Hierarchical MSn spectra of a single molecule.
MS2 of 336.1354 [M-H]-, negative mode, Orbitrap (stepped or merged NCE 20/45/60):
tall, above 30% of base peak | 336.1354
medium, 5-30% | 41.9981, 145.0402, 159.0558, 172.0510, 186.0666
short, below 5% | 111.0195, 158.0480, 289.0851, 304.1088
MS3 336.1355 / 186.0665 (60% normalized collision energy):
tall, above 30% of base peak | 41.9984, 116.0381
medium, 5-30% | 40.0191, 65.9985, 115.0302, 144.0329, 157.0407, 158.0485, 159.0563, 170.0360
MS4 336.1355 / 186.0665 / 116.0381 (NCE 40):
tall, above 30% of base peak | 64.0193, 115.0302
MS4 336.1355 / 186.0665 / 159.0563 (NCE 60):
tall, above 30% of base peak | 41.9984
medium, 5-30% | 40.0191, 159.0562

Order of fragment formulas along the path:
C19H18N3O3-, minus C9H10O2 gives C10H8N3O-, minus C3H4NO gives C7H4N2-
C19H18N3O3-, minus C9H10O2 gives C10H8N3O-, minus CHN gives C9H7N2O-
FORMULA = C19H19N3O3
SMILES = COCc1cccc(C(=O)N(C)Cc2nc(=O)c3ccccc3[nH]2)c1
